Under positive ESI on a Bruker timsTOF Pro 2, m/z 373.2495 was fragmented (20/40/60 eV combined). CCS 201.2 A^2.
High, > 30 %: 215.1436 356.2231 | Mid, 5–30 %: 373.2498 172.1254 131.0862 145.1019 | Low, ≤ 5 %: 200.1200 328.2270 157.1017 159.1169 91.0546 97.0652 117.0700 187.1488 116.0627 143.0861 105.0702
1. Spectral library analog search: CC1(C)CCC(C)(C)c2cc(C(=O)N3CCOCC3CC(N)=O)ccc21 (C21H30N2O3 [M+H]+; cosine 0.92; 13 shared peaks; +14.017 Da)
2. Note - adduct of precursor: [M+H]+
3. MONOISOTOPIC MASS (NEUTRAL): 372.2413
4. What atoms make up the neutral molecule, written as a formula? C22H32N2O3
5. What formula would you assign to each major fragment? 356.2231 C22H30NO3+; 215.1436 C15H19O+; 172.1254 C13H16+; 145.1019 C11H13+; 131.0862 C10H11+
6. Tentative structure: CC1(C)CCC(C)(C)c2cc(C(=O)NCC3(C(N)=O)CCOCC3)ccc21
